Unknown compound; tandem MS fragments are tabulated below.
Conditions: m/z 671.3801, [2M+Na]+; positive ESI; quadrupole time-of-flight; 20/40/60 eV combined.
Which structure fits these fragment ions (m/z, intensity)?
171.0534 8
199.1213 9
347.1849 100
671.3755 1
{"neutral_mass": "324.1950", "precursor_ion": "C38H48N8NaO2+", "formula": "C19H24N4O", "rdbe": "10", "smiles": "CC(NC(=O)N1Cc2ccccc2N(C)CC1C)c1ccccn1"}
